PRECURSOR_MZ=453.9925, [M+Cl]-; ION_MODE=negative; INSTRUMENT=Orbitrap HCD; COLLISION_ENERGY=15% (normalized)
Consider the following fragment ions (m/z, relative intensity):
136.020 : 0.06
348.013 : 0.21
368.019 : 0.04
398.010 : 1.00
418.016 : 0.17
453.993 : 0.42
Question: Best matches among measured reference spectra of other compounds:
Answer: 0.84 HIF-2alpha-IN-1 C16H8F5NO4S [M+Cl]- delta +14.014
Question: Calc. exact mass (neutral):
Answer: 419.0251
Question: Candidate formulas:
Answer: C8H18ClF3N5O3PS2 (+0.4 ppm), C13H12ClF5N3O3P (+1.4 ppm), C15H12F2NO9P (+3.2 ppm), C19H15FNO3PS2 (+3.8 ppm), C17H10F5NO4S (-4.7 ppm); 127 CHNOPSFCl formulas within 5 ppm
Question: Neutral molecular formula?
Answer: C17H10F5NO4S
Question: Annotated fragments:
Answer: 418.016 C17H9F5NO4S-; 398.010 C17H8F4NO4S-; 368.019 C16H9F3NO4S-; 136.020 C7H3FNO-
Question: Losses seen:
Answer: ClH (hydrogen chloride) to 418.016
Question: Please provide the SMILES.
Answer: c1(Oc2ccc(S(=O)(=O)C(F)F)c3c2CC(F)(F)C3O)cc(F)cc(C#N)c1
Question: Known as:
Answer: (Rac)-PT2399
